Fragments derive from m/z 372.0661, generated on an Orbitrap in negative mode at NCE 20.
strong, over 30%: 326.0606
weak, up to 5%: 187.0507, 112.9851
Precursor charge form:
[M+HCOO]-
Molecular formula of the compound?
C16H13N3O3S
Groups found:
amide, benzene ring, thiophene, pyrazole
Annotation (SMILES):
O=C(NCc1ccsc1)c1cc(-c2ccc3c(c2)OCO3)n[nH]1
